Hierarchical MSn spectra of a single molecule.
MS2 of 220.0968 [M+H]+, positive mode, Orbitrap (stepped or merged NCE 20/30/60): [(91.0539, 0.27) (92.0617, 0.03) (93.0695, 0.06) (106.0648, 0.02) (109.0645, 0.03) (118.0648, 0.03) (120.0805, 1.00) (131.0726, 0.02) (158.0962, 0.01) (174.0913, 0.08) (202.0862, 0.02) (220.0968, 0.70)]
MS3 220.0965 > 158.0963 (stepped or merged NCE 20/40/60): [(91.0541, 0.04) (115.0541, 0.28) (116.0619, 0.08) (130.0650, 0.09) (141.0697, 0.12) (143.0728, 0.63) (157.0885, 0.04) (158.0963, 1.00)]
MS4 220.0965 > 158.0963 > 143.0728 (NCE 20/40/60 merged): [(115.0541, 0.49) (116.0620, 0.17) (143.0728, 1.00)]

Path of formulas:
C12H14NO3+ -(CH2O3)-> C11H12N+ -(CH3)-> C10H9N+
Formula	C12H13NO3
Smiles	Cc1ccccc1N1CC(C(=O)O)CC1=O
